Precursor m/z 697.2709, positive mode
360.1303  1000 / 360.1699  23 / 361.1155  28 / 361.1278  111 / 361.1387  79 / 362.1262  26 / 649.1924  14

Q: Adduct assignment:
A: [2M+Na]+
Q: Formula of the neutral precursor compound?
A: C17H18F3N3O
Q: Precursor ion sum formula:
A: C34H36F6N6NaO2+
Q: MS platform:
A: Bruker timsTOF Pro 2
Q: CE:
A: 20 eV
Q: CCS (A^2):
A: 244.1
